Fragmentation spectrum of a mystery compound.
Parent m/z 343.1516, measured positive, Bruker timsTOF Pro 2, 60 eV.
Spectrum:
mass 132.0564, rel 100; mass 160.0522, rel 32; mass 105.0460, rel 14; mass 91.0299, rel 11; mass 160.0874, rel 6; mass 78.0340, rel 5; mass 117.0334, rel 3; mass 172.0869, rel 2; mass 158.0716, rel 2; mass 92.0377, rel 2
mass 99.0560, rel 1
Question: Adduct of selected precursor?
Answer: [M+H]+
Question: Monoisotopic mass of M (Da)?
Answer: 342.1440
Question: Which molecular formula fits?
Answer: C16H18N6O3
Question: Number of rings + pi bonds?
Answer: 11
Question: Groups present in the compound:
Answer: amide, pyridine, imidazole, pyrazole
Question: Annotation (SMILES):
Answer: Cn1cc(OC2COCC2NC(=O)c2cnc3c(c2)ncn3C)cn1
